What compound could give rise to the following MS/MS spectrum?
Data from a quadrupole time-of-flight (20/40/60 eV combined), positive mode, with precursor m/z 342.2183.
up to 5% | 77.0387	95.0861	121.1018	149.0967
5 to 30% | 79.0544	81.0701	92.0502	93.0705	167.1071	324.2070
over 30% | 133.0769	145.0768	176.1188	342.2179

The [M+H]+ assignment implies a neutral mass of 342.2183 - 1.0073 = 341.2110 Da.
Note: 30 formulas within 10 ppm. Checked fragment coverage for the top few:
C13H27N9S 0.0 ppm, 93%
C20H27N3O2 +2.0 ppm, 100%
C13H24FN9O +6.6 ppm, 100%
C15H25F2N7 -8.6 ppm, 88%
C16H23N9 +9.9 ppm, 88%
Tied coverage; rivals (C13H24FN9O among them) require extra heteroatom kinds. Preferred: C20H27N3O2, +2.0 ppm, RDBE 9.
How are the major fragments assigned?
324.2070 C20H26N3O+, loss of water (H2O)
176.1188 C10H14N3+, loss of C10H14O2
167.1071 C10H15O2+, loss of C10H13N3
145.0768 C9H9N2+, loss of C11H19NO2
133.0769 C8H9N2+, loss of C12H19NO2
Give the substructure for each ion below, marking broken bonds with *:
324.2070 *CCC(CC1(*)CCCC1)C(=O)N(C)CCc1nc2ccccc2[nH]1
176.1188 *N(C)CCc1nc2ccccc2[nH]1
167.1071 *C(=O)C1CCOC2(CCCC2)C1
145.0768 *CCc1nc2ccccc2[nH]1
What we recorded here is N-[2-(1H-1,3-benzodiazol-2-yl)ethyl]-N-methyl-6-oxaspiro[4.5]decane-9-carboxamide, with formula C20H27N3O2 and SMILES CN(CCc1nc2ccccc2[nH]1)C(=O)C1CCOC2(CCCC2)C1.
